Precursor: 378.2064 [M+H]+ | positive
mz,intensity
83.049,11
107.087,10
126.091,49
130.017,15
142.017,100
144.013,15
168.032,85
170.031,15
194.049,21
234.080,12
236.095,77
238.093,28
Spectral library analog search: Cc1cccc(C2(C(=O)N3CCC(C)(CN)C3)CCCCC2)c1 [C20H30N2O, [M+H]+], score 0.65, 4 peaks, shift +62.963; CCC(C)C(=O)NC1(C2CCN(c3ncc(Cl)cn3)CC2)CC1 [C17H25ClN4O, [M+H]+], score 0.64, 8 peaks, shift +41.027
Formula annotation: C19H28ClN5O
Fragment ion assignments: 236.095 C12H15ClN3+; 234.080 C12H13ClN3+; 194.049 C9H9ClN3+; 168.032 C7H7ClN3+; 142.017 C5H5ClN3+; 130.017 C4H5ClN3+; 126.091 C7H12NO+; 83.049 C5H7O+
IHD? 8
Structural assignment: CN(C)CC1(C(=O)NC2(C3CCN(c4ncc(Cl)cn4)CC3)CC2)CC1
MS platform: Bruker timsTOF Pro 2
CE: 40 eV
Collision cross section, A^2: 191.9
